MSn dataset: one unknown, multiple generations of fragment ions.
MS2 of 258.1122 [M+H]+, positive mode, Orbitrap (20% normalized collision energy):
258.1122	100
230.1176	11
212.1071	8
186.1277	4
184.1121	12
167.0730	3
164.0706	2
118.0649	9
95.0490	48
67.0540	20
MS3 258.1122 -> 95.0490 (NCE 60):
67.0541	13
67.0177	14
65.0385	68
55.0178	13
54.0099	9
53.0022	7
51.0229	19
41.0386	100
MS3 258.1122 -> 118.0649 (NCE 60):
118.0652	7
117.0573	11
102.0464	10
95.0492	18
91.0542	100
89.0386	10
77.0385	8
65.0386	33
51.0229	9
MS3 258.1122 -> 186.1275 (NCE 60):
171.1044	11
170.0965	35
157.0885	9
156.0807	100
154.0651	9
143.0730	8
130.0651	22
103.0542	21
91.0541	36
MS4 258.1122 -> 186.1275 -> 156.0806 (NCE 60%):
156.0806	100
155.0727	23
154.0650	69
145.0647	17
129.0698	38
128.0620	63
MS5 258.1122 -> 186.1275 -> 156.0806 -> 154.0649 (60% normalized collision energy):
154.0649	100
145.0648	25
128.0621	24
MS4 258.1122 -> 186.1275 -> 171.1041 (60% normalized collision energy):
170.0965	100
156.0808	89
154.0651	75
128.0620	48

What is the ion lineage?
C15H16NO3+ -(C9H9NO2)-> C6H7O+
C15H16NO3+ -(C7H8O3)-> C8H8N+
C15H16NO3+ -(C2O3)-> C13H16N+ -(C2H6)-> C11H10N+ -(H2)-> C11H8N+
C15H16NO3+ -(C2O3)-> C13H16N+ -(CH3)-> C12H13N+
Formula	C15H15NO3
Smiles	O=C(O)C1CN(C(=O)C2CC23CC3)c2ccccc21
